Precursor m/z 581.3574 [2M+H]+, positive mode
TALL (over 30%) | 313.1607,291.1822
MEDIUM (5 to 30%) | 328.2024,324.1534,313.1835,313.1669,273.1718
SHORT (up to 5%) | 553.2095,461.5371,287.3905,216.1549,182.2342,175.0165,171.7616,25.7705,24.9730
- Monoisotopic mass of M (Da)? 290.1743
- Which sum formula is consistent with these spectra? C15H22N4O2
- Any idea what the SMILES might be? N1CC2COCC2(C(=O)NCc2cc(C3CC3)n(C)n2)C1
- Which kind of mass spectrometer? Bruker timsTOF Pro 2
- Energy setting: 20/40/60 eV combined
- Collision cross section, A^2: 243.3
